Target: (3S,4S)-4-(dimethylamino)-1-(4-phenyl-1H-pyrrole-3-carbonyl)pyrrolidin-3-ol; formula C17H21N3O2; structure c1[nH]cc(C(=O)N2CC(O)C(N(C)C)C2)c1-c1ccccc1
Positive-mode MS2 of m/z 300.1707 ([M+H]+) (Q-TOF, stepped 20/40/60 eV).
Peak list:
#Product m/z | Abund | assignment
87.093 | 42 | C4H11N2+
115.055 | 396 | 
131.119 | 472 | C6H15N2O+
141.058 | 21 | C10H7N+
142.066 | 216 | C10H8N+
170.061 | 999 | C11H8NO+
300.171 | 83 | C17H22N3O2+
Ion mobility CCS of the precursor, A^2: 167.0
